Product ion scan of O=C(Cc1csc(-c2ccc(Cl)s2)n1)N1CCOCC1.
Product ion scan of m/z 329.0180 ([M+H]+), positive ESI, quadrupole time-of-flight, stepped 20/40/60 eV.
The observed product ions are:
mz,norm. int.
70.9954,4
88.0763,21
143.9676,6
178.9865,3
213.9553,79
241.9501,7
329.0184,100
